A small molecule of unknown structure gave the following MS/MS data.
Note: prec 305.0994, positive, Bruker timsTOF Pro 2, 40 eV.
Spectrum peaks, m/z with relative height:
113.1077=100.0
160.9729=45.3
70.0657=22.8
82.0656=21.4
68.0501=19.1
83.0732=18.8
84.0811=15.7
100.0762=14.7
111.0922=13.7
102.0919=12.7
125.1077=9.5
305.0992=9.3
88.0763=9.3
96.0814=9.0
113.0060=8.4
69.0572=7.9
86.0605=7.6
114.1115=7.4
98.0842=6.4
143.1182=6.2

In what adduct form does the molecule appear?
[M+H]+
Which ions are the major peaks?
160.9729 C5H5O2S2+; 113.1077 C6H13N2+; 70.0657 C4H8N+
What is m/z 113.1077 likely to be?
C6H13N2+
Interpret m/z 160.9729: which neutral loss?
C7H16N2O
Formula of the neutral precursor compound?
C12H20N2O3S2
How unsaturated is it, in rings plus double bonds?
4
Write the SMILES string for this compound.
Cc1ccsc1S(=O)(=O)N1CCCN(CCO)CC1
Structure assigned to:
2-{4-[(3-methylthiophen-2-yl)sulfonyl]-1,4-diazepan-1-yl}ethan-1-ol
